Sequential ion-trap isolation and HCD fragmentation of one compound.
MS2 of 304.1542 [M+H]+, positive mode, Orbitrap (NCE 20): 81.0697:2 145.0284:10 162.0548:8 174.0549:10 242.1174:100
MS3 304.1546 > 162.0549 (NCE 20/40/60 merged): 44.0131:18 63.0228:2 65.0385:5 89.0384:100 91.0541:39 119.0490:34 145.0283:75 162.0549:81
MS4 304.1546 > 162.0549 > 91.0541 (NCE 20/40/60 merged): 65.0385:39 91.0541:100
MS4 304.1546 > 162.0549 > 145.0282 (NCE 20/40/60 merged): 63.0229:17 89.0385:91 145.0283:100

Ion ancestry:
C17H22NO4+ -(C8H14O2)-> C9H8NO2+ -(C2HNO2)-> C7H7+
C17H22NO4+ -(C8H14O2)-> C9H8NO2+ -(H3N)-> C9H5O2+
FORMULA	C17H21NO4
SMILES	O=C(NCC1(OCCO)CCCC1)c1cc2ccccc2o1
NAME	N-((1-(2-hydroxyethoxy)cyclopentyl)methyl)benzofuran-2-carboxamide
